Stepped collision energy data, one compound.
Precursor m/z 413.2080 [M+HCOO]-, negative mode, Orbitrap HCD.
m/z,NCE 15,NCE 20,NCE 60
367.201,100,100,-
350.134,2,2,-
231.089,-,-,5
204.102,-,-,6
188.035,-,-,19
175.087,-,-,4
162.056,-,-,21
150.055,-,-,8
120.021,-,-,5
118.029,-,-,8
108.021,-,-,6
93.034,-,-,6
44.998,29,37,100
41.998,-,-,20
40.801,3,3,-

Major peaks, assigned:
367.201 C22H27N2O3-; 188.035 C10H6NO3-; 162.056 C9H8NO2-; 41.998 CNO-
Elemental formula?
C22H28N2O3
Can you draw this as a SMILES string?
COc1ccc(C(=O)NC(CC(C)C)C(=O)NCc2ccc(C)cc2)cc1
